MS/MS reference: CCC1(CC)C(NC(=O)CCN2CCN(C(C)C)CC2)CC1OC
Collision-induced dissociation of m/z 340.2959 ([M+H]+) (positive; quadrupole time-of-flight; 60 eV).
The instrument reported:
dominant [30-100%]	141.1396 / 98.0971 / 84.0815 / 98.0845
intermediate [5-30%]	70.0660 / 99.0944 / 84.0688 / 97.0767 / 126.1156 / 82.0655
minor [0-5%]	83.0609
